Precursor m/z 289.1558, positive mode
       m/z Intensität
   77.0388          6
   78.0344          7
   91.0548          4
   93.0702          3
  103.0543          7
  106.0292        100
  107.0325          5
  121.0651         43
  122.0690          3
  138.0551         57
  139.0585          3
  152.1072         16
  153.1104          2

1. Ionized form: [M+H]+
2. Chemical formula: C16H20N2O3
3. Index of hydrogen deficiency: 8
4. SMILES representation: COC(=O)c1cc(CN(C)C(C)c2cccc(O)c2)c[nH]1
5. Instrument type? Bruker timsTOF Pro 2
6. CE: 20/40/60 eV combined
7. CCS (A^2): 171.7
